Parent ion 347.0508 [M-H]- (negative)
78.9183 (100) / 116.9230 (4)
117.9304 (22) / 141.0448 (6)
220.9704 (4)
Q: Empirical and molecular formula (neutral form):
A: C15H17BrN4O
Q: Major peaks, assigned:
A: 141.0448 C9H5N2-; 78.9183 Br-
Q: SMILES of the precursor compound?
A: c1ccc(-c2n[nH]c(C(=O)N3CCNCC3C)c2Br)cc1
Q: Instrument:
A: Bruker timsTOF Pro 2
Q: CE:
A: 60 eV
Q: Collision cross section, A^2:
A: 176.1
